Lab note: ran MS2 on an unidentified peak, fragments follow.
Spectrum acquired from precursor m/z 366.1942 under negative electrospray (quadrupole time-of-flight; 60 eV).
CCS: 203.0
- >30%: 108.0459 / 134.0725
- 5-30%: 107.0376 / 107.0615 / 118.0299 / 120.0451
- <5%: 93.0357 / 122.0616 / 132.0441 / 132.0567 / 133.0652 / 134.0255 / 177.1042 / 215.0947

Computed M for [M-H]-: 366.1942 + 1.0073 = 367.2015
35 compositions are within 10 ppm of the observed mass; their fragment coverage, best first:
C17H26FN5O3 -1.3 ppm, 100%
C20H25N5O2 +1.8 ppm, 100%
C15H26ClN9 +4.1 ppm, 100%
C20H25N5O2 and C15H26ClN9 explain the fragments about equally well. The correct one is C20H25N5O2 (+1.8 ppm, RDBE 11).
Top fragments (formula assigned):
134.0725 C7H8N3-, loss of C13H16N2O2
120.0451 C7H6NO-, loss of C13H18N4O
118.0299 C7H4NO-, loss of C13H20N4O
108.0459 C6H6NO-, loss of C14H18N4O
107.0615 C6H7N2-, loss of C14H17N3O2
107.0376 C4H3N4-, loss of C16H21NO2
Conclusion: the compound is CCOc1ccccc1N1CCN(C(=O)Nc2cnc(C3CC3)nc2)CC1, formula C20H25N5O2.
